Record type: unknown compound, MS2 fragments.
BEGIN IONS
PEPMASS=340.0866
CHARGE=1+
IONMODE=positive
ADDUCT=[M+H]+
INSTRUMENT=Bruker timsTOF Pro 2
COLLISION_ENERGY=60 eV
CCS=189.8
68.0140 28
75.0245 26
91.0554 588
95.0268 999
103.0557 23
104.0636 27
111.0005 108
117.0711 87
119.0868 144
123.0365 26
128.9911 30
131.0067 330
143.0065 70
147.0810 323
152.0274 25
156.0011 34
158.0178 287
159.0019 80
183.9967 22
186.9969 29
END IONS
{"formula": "C15H15ClFN3O3", "smiles": "CCCn1cc(C(=O)NC(C(=O)O)c2ccc(Cl)c(F)c2)cn1"}
